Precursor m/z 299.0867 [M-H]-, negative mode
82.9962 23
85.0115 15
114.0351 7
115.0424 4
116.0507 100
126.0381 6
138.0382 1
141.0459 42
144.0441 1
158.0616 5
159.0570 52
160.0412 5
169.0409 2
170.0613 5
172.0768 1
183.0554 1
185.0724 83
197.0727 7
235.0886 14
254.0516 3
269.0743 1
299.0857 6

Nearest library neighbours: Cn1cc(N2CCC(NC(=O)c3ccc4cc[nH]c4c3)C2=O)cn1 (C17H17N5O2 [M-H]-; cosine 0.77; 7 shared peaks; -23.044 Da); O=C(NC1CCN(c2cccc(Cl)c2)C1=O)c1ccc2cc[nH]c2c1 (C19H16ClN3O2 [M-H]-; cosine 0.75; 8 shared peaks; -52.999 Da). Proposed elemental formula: C16H16N2O2S. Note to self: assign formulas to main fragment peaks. 185.0724 C11H9N2O-, 159.0570 C9H7N2O-, 141.0459 C9H5N2-, 116.0507 C8H6N-, 82.9962 C4H3S-. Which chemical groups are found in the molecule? amide; alcohol; benzene ring; indole; thiophene. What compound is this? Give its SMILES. O=C(NC(CCO)c1cccs1)c1cccc2cc[nH]c12. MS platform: Bruker timsTOF Pro 2. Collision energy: 40 eV.
